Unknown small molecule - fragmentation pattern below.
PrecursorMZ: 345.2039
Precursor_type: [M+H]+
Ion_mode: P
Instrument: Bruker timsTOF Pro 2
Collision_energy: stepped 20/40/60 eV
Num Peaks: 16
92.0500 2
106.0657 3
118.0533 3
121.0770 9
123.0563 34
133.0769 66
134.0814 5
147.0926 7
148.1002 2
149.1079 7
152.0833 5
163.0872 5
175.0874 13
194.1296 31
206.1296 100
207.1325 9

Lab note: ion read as [M+H]+, so M = 345.2039 - 1.0073 = 344.1966 Da.
Tolerance 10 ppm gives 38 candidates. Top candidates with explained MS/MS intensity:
C17H24N6O2 +1.6 ppm, 95%
C14H25FN6O3 -1.7 ppm, 91%
C15H29N4O3P -3.2 ppm, 91%
C12H25ClN10 +4.1 ppm, 83%
C14H28N6O2S -8.2 ppm, 91%
Formula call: C17H24N6O2 | +1.6 ppm | RDBE 9
Peak-by-peak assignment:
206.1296 C11H16N3O+, loss of C6H9N3O
194.1296 C10H16N3O+, loss of C7H9N3O
175.0874 C10H11N2O+, loss of C7H14N4O
133.0769 C8H9N2+, loss of C9H16N4O2
123.0563 C6H7N2O+, loss of C11H18N4O
Compound: n1cc(C2C(CNC(=O)c3cc(C)n(C)n3)CCC(=O)N2C)cn1C; Formula: C17H24N6O2
